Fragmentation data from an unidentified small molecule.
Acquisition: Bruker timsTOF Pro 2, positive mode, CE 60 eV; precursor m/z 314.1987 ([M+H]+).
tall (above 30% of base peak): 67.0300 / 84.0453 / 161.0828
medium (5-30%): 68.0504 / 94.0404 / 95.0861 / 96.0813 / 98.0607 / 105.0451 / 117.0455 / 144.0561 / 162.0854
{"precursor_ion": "C17H24N5O+", "formula": "C17H23N5O", "smiles": "CC(C)(C)C1NC(=O)CCC1Nc1cc(C#N)nc(C2CC2)n1"}
